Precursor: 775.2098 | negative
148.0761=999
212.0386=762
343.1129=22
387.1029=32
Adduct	[2M-H]-
Formula	C19H20N2O5S
Fragments	212.0386 C9H10NO3S-; 148.0761 C9H10NO-
Smiles	C(=O)(NC)c1ccc(CS(=O)(=O)N2CCc3ccccc3C2C(=O)O)cc1
Instrument	Bruker timsTOF Pro 2
Collision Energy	40 eV
Ccs	255.4
